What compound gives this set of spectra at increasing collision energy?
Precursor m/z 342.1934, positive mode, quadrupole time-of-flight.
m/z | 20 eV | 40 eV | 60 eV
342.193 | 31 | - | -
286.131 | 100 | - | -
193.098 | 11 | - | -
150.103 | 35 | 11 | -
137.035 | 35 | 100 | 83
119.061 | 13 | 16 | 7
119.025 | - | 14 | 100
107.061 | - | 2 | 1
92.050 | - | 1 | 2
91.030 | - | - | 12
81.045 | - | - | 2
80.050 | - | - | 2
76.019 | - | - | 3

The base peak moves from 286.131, C14H16N5O2+, at the lowest energy to 119.025, C6H3N2O+, at the highest.
1. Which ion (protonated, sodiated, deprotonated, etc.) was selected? [M+H]+
2. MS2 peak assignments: 286.131 C14H16N5O2+, 193.098 C10H13N2O2+, 150.103 C8H12N3+, 137.035 C6H5N2O2+, 119.061 C7H7N2+, 119.025 C6H3N2O+, 91.030 C5H3N2+
3. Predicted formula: C18H23N5O2
4. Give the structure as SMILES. C#CCn1cc(CN(C)C(=O)Nc2ccc(OCC(C)C)nc2)cn1
